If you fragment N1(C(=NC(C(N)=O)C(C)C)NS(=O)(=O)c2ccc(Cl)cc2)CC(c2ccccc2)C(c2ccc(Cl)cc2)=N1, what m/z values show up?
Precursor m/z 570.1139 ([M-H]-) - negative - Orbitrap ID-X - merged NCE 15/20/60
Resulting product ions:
314.0357/100 270.9813/9 250.0742/3 214.9681/13 174.9620/14
151.0064/6 126.0112/4 68.0011/5
